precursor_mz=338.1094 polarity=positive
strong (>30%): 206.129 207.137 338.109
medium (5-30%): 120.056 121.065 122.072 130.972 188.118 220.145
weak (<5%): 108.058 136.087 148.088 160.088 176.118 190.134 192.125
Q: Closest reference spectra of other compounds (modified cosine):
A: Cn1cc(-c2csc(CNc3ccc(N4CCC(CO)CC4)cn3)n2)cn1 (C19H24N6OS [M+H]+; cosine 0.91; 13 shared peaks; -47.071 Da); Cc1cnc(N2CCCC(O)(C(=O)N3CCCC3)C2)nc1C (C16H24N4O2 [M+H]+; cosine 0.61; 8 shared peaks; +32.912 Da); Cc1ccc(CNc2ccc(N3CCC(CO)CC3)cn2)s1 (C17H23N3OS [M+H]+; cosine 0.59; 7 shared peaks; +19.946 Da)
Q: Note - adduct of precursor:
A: [M+H]+
Q: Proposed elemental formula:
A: C16H20ClN3OS
Q: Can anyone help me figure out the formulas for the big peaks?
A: 220.145 C12H18N3O+; 207.137 C11H17N3O+; 206.129 C11H16N3O+
Q: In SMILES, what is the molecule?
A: OCC1CCN(c2ccc(NCc3sccc3Cl)nc2)CC1
Q: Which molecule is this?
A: [1-(6-{[(3-chlorothiophen-2-yl)methyl]amino}pyridin-3-yl)piperidin-4-yl]methanol
Q: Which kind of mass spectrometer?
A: Bruker timsTOF Pro 2
Q: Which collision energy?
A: 20/40/60 eV combined
Q: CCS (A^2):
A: 182.3
